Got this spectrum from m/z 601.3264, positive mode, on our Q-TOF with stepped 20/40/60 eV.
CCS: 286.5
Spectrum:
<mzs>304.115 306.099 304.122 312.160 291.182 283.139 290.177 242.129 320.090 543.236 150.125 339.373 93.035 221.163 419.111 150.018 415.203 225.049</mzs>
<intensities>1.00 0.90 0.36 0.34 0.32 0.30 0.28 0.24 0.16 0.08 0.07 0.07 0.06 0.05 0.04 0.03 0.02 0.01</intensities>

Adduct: [2M+Na]+
Precursor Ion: C34H46N2NaO6+
Formula: C17H23NO3
Smiles: CC(NC(=O)C1CCCC1)C(Cc1ccccc1)C(=O)O
